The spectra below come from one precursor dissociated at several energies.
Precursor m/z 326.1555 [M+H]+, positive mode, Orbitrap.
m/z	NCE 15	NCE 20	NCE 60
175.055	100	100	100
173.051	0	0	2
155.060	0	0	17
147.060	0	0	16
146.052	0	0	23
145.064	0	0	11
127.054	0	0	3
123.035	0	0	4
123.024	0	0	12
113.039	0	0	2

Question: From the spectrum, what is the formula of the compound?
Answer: C20H20FNO2
Question: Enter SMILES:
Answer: CC(NCc1ccc(-c2ccc(F)cc2)o1)C(O)c1ccccc1
